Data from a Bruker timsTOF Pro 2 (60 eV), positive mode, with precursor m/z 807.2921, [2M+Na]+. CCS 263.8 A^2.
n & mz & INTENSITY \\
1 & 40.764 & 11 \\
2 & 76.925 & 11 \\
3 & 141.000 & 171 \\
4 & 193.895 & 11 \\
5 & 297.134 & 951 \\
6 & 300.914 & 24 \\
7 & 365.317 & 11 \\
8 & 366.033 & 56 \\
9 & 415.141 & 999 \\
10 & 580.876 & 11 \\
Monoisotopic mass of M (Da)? 392.1518
Q: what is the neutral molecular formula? C18H24N4O4S
Unsaturation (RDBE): 9
Propose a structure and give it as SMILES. COc1ccc(CCNC(=O)Nc2cc(C)nn2C2CCS(=O)(=O)C2)cc1
